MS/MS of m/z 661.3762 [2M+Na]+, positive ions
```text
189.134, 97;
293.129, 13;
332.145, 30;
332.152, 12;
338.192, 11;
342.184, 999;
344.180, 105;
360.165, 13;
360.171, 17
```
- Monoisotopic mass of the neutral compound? 319.1930
- Chemical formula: C14H29N3O3S
- Molecular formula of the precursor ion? C28H58N6NaO6S2+
- Unsaturation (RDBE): 2
- Instrument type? Bruker timsTOF Pro 2
- Which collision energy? 40 eV
- Collision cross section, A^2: 253.8
